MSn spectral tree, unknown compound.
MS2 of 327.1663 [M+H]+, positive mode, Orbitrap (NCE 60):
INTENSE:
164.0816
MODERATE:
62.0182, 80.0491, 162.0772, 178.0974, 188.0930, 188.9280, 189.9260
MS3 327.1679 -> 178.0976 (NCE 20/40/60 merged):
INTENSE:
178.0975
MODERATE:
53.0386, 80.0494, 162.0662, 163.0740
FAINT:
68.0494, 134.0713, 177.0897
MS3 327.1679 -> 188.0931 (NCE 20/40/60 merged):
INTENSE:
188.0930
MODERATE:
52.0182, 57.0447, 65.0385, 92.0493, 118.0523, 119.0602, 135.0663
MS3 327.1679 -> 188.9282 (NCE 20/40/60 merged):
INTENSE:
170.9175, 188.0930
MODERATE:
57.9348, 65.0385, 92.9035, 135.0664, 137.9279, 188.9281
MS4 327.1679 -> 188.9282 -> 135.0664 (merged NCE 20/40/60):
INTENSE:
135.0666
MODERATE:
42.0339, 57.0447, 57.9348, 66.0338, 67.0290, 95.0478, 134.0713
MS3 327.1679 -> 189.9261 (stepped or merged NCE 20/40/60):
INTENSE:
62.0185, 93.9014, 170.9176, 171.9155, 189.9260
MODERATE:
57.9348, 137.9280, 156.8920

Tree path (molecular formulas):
C15H19N8O+ -(C6H7N5)-> C9H12N3O+
C15H19N8O+ -(C6H9N3O)-> C9H10N5+
Question: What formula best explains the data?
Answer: C15H18N8O
Question: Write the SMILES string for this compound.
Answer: Cc1nnc2ccc(N3CC(N(C)c4nccn(C)c4=O)C3)nn12
